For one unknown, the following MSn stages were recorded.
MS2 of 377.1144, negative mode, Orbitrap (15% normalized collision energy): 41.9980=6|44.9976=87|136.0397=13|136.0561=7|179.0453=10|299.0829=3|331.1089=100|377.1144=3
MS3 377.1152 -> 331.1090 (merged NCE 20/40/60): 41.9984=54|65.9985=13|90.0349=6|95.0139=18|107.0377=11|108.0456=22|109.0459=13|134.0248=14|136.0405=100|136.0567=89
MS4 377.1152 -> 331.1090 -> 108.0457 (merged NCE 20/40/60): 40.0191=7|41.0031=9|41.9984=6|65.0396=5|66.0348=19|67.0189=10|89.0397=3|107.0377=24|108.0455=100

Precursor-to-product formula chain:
C18H18FN2O6- -(CH2O2)-> C17H16FN2O4- -(C11H10FNO3)-> C6H6NO-
Precursor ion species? [M+HCOO]-. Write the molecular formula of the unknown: C17H17FN2O4. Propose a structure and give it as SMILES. COC(CNC(=O)Nc1ccc2c(c1)OCO2)c1cccc(F)c1.
